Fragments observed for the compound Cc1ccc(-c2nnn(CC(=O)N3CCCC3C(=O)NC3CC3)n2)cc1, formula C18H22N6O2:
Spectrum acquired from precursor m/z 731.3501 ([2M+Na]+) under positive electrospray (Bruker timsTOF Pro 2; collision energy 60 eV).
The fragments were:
349.1645	100
321.1579	10
232.1061	5
204.0876	4
187.0850	23	C9H12N2NaO+
176.0931	5
149.0830	5
134.0584	6	C6H9NNaO+
CCS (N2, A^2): 260.2
